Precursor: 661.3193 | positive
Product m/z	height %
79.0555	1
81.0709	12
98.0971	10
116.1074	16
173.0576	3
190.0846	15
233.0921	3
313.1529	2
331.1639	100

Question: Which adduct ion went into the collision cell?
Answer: [2M+H]+
Question: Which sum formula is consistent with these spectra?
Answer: C16H21F3N2O2
Question: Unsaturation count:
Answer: 6
Question: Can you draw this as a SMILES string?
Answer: CC1(C)C(O)CC1NC(=O)NC(Cc1ccccc1)C(F)(F)F
Question: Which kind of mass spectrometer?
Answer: Bruker timsTOF Pro 2
Question: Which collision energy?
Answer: 20/40/60 eV combined
Question: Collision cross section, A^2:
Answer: 244.2
